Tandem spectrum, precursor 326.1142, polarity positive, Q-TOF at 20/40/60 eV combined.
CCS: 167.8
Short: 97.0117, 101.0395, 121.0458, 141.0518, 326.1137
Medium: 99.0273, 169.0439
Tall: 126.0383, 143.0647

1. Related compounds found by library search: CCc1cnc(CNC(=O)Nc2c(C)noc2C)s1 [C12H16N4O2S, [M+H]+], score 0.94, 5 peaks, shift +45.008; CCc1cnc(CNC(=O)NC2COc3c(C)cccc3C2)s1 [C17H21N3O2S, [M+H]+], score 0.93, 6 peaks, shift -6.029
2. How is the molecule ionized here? [M+H]+
3. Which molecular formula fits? C15H17F2N3OS
4. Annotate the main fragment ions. 169.0439 C7H9N2OS+
5. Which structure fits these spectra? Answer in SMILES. CCc1cnc(CNC(=O)NCCc2cc(F)cc(F)c2)s1
